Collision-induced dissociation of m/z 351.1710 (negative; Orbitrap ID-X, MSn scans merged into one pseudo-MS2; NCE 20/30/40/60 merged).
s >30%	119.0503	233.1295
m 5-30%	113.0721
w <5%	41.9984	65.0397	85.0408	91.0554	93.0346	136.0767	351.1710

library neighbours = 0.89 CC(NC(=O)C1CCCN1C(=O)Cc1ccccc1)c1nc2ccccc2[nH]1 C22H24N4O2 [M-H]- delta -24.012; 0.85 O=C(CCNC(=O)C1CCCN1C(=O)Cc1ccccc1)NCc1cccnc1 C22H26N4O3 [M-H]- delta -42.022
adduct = [M-H]-
candidate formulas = C17H28F3O2P (+1.1 ppm), C21H24N2O3 (-1.2 ppm), C16H25ClN6O (+1.2 ppm), C16H24F4N2O2 (+2.5 ppm), C16H33ClN2S2 (+2.6 ppm); 23 CHNOPSFCl formulas within 5 ppm
formula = C21H24N2O3
precursor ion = C21H23N2O3-
smiles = C(=O)(Cc1ccccc1)N1CCCC1C(=O)NC(C)c1cccc(O)c1
